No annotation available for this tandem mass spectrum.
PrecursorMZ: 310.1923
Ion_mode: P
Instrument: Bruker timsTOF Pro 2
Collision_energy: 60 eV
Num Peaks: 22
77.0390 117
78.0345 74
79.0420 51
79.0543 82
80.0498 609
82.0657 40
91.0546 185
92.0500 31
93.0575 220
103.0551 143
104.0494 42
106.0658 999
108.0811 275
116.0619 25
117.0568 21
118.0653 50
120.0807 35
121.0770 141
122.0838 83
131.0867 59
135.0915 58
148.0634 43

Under [M+H]+, neutral M equals 310.1923 - 1.0073 = 309.1850 Da.
We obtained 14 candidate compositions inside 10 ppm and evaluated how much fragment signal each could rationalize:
C16H24FN3O2 -0.7 ppm, 100%
C19H23N3O +2.9 ppm, 100%
C12H20FN9 +7.9 ppm, 100%
C16H27N3OS -8.0 ppm, 100%
Product-ion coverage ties C19H23N3O with C12H20FN9; formula assigned as C19H23N3O (+2.9 ppm, RDBE 10).
Fragment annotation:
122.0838 C7H10N2+, loss of C12H14NO
121.0770 C7H9N2+, loss of C12H15NO
108.0811 C7H10N+, loss of C12H14N2O
106.0658 C7H8N+, loss of C12H16N2O
103.0551 C8H7+, loss of C11H17N3O
93.0575 C6H7N+, loss of C13H17N2O
91.0546 C7H7+, loss of C12H17N3O
80.0498 C5H6N+, loss of C14H18N2O
77.0390 C6H5+, loss of C13H19N3O; phenyl
Substructure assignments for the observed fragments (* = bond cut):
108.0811 *C(C)c1cccnc1
106.0658 *C(C)c1cccnc1
93.0575 *C(*)c1cccnc1
80.0498 *c1cccnc1
Formula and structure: C19H23N3O; CC(c1cccnc1)N(C)C(=O)NCC1(c2ccccc2)CC1
